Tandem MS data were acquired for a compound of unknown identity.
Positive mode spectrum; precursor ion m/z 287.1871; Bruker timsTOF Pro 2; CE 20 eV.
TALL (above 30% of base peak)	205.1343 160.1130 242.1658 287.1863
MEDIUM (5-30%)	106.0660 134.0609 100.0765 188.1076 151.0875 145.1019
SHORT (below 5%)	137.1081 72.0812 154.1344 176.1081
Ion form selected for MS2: [M+H]+. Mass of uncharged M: 286.1794. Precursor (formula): C16H23N4O+. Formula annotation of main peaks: 242.1658 C15H20N3+, 205.1343 C12H17N2O+, 160.1130 C11H14N+. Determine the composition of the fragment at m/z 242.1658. C15H20N3+. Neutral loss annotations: CH3NO (formamide (or NH3 + CO)) to 242.1658. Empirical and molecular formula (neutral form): C16H22N4O. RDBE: 8. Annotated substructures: amide; secondary amine; benzene ring; pyrazole. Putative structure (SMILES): Cc1cnn(C(C)C(C)NC(C(N)=O)c2ccccc2)c1. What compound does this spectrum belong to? 2-{[3-(4-methyl-1H-pyrazol-1-yl)butan-2-yl]amino}-2-phenylacetamide.
